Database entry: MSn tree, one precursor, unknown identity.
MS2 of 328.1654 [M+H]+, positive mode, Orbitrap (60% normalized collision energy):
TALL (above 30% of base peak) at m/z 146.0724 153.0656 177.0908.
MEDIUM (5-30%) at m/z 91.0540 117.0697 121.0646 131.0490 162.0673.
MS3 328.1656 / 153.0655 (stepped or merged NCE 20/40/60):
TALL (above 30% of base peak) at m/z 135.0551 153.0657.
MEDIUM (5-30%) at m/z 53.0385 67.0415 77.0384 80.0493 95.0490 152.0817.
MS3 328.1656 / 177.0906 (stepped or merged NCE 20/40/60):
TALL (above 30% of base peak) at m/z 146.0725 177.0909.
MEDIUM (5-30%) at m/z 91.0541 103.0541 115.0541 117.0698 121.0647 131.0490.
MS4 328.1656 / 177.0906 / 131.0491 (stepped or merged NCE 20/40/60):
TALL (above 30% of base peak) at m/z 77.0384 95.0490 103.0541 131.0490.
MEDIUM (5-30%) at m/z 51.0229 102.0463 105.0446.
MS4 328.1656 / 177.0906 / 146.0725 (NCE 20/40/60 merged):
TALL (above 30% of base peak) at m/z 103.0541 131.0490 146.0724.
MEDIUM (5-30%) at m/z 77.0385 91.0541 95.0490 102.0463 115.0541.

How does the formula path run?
C18H22N3O3+, minus C7H9N3O gives C11H13O2+, minus C2H6O gives C9H7O+
C18H22N3O3+, minus C7H9N3O gives C11H13O2+, minus CH3O gives C10H10O+
- Give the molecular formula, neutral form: C18H21N3O3
- Resolved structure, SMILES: COc1cc2c(cc1OC)C(NC(=O)c1n[nH]c3c1CCC3)CC2
- What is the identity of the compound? N-(5,6-dimethoxy-2,3-dihydro-1H-inden-1-yl)-1,4,5,6-tetrahydrocyclopenta[c]pyrazole-3-carboxamide
